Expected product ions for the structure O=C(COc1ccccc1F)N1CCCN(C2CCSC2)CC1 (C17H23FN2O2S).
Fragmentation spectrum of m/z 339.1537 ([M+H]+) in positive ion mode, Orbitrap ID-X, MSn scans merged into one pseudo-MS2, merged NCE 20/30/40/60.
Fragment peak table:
dominant, > 30 %	87.0262 [C4H7S+],253.1347 [C13H18FN2O2+],339.1533 [C17H24FN2O2S+]
intermediate, 5–30 %	43.0417 [C2H5N+],44.9794 [CHS+],70.0651 [C4H8N+],83.0729 [C5H9N+],85.0106 [C4H5S+],99.0678 [C5H9NO+],210.0926 [C11H13FNO2+]
minor, ≤ 5 %	53.0386 [C4H5+],56.0495 [C3H6N+],57.0573 [C3H7N+],58.0651 [C3H8N+],68.0495 [C4H6N+],82.0651 [C5H8N+],97.0457,99.0916 [C5H11N2+],101.1073 [C5H13N2+],125.0397 [C7H6FO+]
